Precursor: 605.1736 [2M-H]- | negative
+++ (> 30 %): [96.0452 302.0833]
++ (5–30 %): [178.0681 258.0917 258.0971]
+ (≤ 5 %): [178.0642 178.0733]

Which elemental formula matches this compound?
C16H14FNO4
What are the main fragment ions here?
302.0833 C16H13FNO4-, 96.0452 C5H6NO-
Annotated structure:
O=C(O)c1ccc(CNC(=O)C2CCc3cc(F)ccc32)o1
Instrument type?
Bruker timsTOF Pro 2
Which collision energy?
20/40/60 eV combined
CCS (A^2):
241.7
